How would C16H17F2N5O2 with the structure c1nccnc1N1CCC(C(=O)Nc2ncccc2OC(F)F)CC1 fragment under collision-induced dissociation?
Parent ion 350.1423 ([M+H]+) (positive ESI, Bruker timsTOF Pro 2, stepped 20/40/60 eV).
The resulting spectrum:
79.029: 7
93.045: 6
107.061: 3
108.056: 65
134.072: 18
146.073: 3
160.087: 3
161.053: 9
162.103: 40
172.088: 7
190.098: 100
350.143: 26
